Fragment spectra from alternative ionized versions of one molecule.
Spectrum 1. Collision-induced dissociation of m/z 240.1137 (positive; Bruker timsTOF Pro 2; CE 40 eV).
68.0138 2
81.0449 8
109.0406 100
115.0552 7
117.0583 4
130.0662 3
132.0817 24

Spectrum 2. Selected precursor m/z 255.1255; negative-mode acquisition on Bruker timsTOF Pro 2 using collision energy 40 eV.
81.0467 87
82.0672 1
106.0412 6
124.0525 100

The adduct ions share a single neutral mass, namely 256.1330 from 240.1137 as [M+H-NH3]+; 256.1328 from 255.1255 as [M-H]-.
So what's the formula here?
C14H16N4O
Major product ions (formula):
from the [M+H-NH3]+ precursor, 132.0817 C9H10N+, 117.0583 C8H7N+, 115.0552 C9H7+, 109.0406 C5H5N2O+, 81.0449 C4H5N2+
Please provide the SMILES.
Cc1[nH]cnc1C(=O)NC1Cc2ccccc2C1N
